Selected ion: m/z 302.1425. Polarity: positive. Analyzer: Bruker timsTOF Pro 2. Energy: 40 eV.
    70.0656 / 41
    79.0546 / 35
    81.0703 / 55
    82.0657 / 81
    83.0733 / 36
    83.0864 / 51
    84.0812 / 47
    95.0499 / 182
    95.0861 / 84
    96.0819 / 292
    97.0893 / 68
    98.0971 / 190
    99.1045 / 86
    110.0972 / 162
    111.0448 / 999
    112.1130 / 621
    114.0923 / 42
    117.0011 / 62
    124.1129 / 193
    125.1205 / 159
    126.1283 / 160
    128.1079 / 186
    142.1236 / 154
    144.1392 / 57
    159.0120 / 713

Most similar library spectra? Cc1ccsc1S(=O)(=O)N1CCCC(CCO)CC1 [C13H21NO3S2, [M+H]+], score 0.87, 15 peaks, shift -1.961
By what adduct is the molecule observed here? [M+H]+
Formula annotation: C14H23NO4S
Assigned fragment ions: 159.0120 C6H7O3S+; 128.1079 C7H14NO+; 124.1129 C8H14N+; 112.1130 C7H14N+; 110.0972 C7H12N+; 98.0971 C6H12N+; 96.0819 C6H10N+; 95.0499 C6H7O+
Double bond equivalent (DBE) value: 4
Chemical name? 2-{1-[(2,5-dimethylfuran-3-yl)sulfonyl]azepan-4-yl}ethan-1-ol
Can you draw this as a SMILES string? Cc1cc(S(=O)(=O)N2CCCC(CCO)CC2)c(C)o1
